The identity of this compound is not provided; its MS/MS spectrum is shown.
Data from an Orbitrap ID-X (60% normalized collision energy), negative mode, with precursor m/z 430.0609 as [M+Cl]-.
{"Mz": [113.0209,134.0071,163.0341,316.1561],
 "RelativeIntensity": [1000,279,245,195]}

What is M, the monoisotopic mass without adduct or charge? 395.0915. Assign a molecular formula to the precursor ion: C18H16ClF3N3O2S-. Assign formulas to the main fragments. 134.0071 C7H4NS-; 113.0209 C6H3F2-. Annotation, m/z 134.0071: C7H4NS-. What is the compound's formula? C18H16F3N3O2S. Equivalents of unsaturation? 11. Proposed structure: CN(CC(=O)NCc1ccc(OC(F)(F)F)cc1)c1nc2ccccc2s1.
